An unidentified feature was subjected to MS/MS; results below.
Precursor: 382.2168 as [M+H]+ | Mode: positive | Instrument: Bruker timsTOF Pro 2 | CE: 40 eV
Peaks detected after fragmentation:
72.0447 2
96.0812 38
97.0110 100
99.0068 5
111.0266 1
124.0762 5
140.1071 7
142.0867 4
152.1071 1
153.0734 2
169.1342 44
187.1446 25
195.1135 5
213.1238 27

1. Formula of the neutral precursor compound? C19H31N3O3S
2. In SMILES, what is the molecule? CC(C)CC(NC(=O)N1CCCC(O)(CC(=O)N(C)C)C1)c1cccs1
